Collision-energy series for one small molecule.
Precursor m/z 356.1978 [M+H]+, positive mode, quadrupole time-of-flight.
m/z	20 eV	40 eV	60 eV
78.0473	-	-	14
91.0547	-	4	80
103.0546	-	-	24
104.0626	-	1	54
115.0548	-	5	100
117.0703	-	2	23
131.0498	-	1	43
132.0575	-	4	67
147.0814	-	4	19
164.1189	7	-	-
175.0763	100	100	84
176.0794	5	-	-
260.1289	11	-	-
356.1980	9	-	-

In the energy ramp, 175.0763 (C11H11O2+) starts as the base peak and 115.0548 (C9H7+) ends as it.
Question: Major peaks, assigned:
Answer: 260.1289 C15H18NO3+, 175.0763 C11H11O2+, 147.0814 C10H11O+, 132.0575 C7H6N3+, 131.0498 C9H7O+, 117.0703 C9H9+, 115.0548 C9H7+, 104.0626 C8H8+
Question: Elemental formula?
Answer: C20H25N3O3
Question: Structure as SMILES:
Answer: COc1ccc(C(=O)NC2CCOC2c2cn(C)nc2C)cc1C1CC1
